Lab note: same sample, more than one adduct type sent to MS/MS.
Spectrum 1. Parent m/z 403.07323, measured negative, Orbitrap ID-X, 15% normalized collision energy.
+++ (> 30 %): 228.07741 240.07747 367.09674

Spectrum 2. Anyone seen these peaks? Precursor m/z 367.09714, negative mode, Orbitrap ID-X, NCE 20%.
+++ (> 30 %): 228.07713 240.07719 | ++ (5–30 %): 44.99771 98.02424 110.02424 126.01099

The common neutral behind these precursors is 368.1038 from 403.07323 as [M+Cl]-, 368.1044 from 367.09714 as [M-H]-.
Formula	C19H17ClN4O2
Fragments	from the [M+Cl]- precursor, 367.09674 C19H16ClN4O2-, 240.07747 C13H10N3O2-, 228.07741 C12H10N3O2-
Smiles	O=C(NCc1nc2ccccc2[nH]1)C1CC(=O)N(c2ccc(Cl)cc2)C1
